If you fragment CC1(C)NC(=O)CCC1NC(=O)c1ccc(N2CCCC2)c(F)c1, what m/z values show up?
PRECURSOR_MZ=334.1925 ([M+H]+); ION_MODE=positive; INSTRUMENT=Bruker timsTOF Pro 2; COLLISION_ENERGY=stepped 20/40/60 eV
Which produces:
122.041,0.052 [C7H5FN+] 164.088,0.156 [C10H11FN+] 192.084,1.000 [C11H11FNO+]
